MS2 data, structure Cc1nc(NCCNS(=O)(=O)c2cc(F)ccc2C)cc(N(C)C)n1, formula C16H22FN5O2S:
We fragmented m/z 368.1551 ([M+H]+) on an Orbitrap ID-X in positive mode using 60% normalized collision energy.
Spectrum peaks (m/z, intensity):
Dominant [above 30% of base peak]: 123.0788,137.0945,151.0975,152.1055,165.1135,179.1291. Intermediate [5-30%]: 46.0649,95.0600,109.0444,137.0503,138.1023,153.1132,166.1214,368.1567. Minor [below 5%]: 44.0494,177.1138.
